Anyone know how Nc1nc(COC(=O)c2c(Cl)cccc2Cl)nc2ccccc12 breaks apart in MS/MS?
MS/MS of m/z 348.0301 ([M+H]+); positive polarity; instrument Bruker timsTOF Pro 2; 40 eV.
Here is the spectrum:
s (above 30% of base peak)	172.9559 [C7H3Cl2O+]
m (5-30%)	129.0451 [C8H5N2+]	144.9610 [C6H3Cl2+]	158.0716 [C9H8N3+]
Ion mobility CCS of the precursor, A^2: 174.0
